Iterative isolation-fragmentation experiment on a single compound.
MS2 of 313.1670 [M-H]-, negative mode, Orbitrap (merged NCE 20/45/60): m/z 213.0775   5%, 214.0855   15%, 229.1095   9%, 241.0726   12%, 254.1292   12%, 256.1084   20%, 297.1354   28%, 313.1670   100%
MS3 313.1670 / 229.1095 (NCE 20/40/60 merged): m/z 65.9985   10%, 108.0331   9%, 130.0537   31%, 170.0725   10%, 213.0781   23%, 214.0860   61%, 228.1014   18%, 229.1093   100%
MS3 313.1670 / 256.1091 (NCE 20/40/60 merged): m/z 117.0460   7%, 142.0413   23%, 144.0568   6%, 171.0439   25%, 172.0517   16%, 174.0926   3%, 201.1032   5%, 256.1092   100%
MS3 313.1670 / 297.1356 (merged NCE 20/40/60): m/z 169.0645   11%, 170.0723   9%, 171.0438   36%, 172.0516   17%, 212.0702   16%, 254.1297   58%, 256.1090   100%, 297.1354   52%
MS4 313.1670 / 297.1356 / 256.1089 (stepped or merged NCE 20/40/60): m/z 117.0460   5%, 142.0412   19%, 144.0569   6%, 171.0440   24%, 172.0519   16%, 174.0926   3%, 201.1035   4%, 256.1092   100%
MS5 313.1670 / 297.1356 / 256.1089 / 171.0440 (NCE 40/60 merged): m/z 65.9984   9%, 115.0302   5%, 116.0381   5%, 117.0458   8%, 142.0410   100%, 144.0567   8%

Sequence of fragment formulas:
C17H21N4O2-, minus C5H8O gives C12H13N4O-
C17H21N4O2-, minus C3H7N gives C14H14N3O2-
C17H21N4O2-, minus CH4 gives C16H17N4O2-, minus C2H3N gives C14H14N3O2-
- Composition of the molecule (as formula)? C17H22N4O2
- SMILES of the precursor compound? COc1cc(Nc2ccc(NC(=O)CC(C)C)cc2)nc(C)n1
